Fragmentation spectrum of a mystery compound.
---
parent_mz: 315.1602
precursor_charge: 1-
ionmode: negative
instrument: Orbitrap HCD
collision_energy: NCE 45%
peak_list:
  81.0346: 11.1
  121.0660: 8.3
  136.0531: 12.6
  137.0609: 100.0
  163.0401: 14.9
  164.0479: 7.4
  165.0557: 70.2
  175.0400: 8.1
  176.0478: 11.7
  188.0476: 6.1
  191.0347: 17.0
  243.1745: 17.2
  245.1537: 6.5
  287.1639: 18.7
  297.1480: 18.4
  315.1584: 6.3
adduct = [M-H]-
formula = C19H24O4
class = Organooxygen compounds / Carbonyl compounds
smiles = CCC(C)C=C(C)C=CC(=O)Cc1cc(O)c(C)c(O)c1C=O
name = 6-[(3E,5E,7S)-5,7-dimethyl-2-oxonona-3,5-dienyl]-2,4-dihydroxy-3-methylbenzaldehyde
